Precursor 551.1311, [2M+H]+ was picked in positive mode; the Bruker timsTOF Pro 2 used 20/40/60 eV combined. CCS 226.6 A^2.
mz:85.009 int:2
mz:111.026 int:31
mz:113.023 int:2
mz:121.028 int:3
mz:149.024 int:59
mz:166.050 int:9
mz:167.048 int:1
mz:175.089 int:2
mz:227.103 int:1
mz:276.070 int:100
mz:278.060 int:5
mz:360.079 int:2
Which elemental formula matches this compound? C14H13NO3S
Fragment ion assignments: 276.070 C14H14NO3S+; 149.024 C8H5O3+; 111.026 C6H7S+
Give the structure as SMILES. O=C(O)c1cccc(C(=O)NCCc2ccsc2)c1
